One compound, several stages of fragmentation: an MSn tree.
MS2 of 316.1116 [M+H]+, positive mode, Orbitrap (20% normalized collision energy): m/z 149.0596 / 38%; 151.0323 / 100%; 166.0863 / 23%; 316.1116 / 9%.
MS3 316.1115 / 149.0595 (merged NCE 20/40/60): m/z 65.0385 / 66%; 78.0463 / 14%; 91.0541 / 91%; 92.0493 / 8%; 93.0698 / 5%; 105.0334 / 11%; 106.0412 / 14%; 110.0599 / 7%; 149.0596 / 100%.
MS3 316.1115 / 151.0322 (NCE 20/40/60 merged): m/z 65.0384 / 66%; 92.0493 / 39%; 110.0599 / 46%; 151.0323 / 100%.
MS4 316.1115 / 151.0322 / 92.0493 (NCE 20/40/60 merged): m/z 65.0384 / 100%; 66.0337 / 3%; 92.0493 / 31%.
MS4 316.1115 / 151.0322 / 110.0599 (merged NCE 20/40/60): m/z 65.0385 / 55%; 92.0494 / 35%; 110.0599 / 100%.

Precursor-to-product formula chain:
C16H18N3O2S+, minus C7H9N3S gives C9H9O2+
C16H18N3O2S+, minus C9H11NO2 gives C7H7N2S+, minus CHNS gives C6H6N+
{"formula": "C16H17N3O2S", "smiles": "COc1c(C)cccc1C(=O)NC(=S)Nc1cccc(C)n1"}
